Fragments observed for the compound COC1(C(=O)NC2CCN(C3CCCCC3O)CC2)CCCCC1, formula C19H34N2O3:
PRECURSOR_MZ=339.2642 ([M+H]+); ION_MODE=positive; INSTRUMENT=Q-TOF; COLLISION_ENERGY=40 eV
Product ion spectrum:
- 30-100%: 182.155 [C11H20NO+] / 113.097 [C7H13O+]
- 5-30%: 339.266 [C19H35N2O3+] / 307.239 [C18H31N2O2+] / 225.160 [C12H21N2O2+] / 207.150 [C12H19N2O+] / 180.139 [C11H18NO+] / 81.071 [C6H9+]
Collision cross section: 185.3
